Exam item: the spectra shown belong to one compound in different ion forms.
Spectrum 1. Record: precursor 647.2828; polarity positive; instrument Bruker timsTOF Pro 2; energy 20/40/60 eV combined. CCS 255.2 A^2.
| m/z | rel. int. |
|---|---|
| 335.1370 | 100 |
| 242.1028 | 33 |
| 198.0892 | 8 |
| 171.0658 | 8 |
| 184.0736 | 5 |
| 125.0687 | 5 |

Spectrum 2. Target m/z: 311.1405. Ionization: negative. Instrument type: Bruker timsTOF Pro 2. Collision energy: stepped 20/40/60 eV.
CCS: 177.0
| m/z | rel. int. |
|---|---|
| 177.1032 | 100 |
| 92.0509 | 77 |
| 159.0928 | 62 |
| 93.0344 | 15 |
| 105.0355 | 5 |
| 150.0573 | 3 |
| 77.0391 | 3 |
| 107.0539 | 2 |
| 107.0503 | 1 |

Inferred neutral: 312.1468 from 647.2828 as [2M+Na]+; 312.1478 from 311.1405 as [M-H]-
{"formula": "C18H20N2O3", "fragments": "from the [M-H]- precursor, 105.0355 C7H5O-; 93.0344 C6H5O-", "smiles": "c1cccc(OC(C(=O)NCCCC(N)=O)c2ccccc2)c1"}
